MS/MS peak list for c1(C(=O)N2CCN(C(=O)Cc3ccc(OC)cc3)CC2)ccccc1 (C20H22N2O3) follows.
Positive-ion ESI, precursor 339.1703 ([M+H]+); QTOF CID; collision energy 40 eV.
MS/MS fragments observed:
major (30-100%)	105.0340 [C7H5O+] 121.0652 [C8H9O+]
moderate (5-30%)	77.0386 [C6H5+] 191.1184 [C11H15N2O+]
minor (0-5%)	148.0762 [C9H10NO+]
Ion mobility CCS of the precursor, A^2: 185.1
